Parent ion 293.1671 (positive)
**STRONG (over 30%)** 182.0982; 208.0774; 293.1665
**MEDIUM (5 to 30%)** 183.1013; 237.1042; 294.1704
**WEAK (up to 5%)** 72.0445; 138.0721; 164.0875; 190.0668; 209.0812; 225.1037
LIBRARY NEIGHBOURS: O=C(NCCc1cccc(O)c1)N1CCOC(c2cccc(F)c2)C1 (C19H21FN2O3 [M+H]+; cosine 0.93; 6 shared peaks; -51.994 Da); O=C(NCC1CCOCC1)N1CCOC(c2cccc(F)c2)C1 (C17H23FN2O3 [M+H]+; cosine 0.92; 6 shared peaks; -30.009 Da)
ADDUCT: [M+H]+
FORMULA: C16H21FN2O2
FRAGMENTS: 237.1042 C12H14FN2O2+; 208.0774 C11H11FNO2+; 182.0982 C10H13FNO+; 164.0875 C10H11FN+
SMILES: O=C(NCCC1CC1)N1CCOC(c2cccc(F)c2)C1
INSTRUMENT: Bruker timsTOF Pro 2
COLLISION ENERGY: 20 eV
CCS: 170.9
